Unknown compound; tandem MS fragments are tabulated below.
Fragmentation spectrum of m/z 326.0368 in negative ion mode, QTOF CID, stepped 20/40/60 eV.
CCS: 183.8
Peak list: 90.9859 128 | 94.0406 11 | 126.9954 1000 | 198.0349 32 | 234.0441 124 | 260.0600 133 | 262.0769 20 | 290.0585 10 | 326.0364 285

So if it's [M-H]-, the molecule itself is 326.0368 + 1.0073 = 327.0441 Da.
Candidates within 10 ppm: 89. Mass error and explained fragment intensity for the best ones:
C12H14N3O4PS -0.6 ppm, 99%
C11H10FN5O4S +1.0 ppm, 99%
C13H14ClN3O3S -1.1 ppm, 100%
C10H17NO7S2 -1.7 ppm, 99%
In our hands C13H14ClN3O3S and C10H17NO7S2 covered the product ions equally; we went with C13H14ClN3O3S (-1.1 ppm, RDBE 8).
The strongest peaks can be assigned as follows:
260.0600 C13H11ClN3O-, loss of H2O2S
234.0441 C11H9ClN3O-, loss of C2H4O2S
198.0349 C7H8N3O2S-, loss of C6H5ClO
126.9954 C6H4ClO-, loss of C7H9N3O2S
90.9859 C2H3O2S-, loss of C11H10ClN3O
Annotated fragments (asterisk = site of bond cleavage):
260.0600 *CCc1nnc(COc2ccc(Cl)cc2)n1CC*
198.0349 *Cc1nnc2n1CCS(=O)(=O)CC2
126.9954 *Oc1ccc(Cl)cc1
Hit: 3-[(4-chlorophenoxy)methyl]-5H,6H,8H,9H-7lambda6-[1,2,4]triazolo[4,3-d][1,4]thiazepine-7,7-dione, C13H14ClN3O3S, O=S1(=O)CCc2nnc(COc3ccc(Cl)cc3)n2CC1
